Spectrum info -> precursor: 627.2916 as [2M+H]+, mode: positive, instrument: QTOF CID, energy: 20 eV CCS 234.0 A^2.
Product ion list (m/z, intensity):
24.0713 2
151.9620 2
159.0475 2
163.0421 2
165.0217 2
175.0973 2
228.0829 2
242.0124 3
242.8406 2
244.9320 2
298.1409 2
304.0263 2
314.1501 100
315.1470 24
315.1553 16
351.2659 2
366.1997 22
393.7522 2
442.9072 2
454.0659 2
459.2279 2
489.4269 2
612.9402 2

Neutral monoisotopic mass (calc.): 313.1426. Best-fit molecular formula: C17H19N3O3. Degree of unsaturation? 10. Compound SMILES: Cc1nc(C(=O)N2CC(C)C(C(N)=O)C2)c(-c2ccccc2)o1.
